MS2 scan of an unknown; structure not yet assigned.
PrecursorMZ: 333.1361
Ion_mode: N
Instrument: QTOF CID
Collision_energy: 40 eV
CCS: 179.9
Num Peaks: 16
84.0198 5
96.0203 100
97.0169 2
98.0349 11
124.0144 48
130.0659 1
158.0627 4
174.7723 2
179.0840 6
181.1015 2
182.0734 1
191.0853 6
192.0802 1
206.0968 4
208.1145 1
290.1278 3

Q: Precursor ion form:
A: [M-H]-
Q: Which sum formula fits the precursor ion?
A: C19H17N4O2-
Q: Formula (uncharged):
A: C19H18N4O2
Q: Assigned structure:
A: O=C(Cn1cn[nH]c1=O)N1Cc2ccccc2C(c2ccccc2)C1
